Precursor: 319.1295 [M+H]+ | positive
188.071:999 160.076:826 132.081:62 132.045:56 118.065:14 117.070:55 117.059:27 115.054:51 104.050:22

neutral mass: 318.1216
candidate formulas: C9H18N8O3S (-0.1 ppm), C16H18N2O5 (+2.0 ppm), C11H19ClN6O3 (+4.7 ppm), C19H20F2S (-9.9 ppm); 56 CHNOPSFCl formulas within 10 ppm
formula: C16H18N2O5
fragments: 188.071 C11H10NO2+, 160.076 C10H10NO+, 132.081 C9H10N+, 132.045 C8H6NO+, 117.070 C9H9+, 115.054 C9H7+
groups: carboxylic acid; amide; lactam; benzene ring; morpholine
smiles: O=C(O)C1CN(C(=O)c2cccc(N3CCCC3=O)c2)CCO1
instrument: Bruker timsTOF Pro 2
collision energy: 40 eV
ccs: 167.2
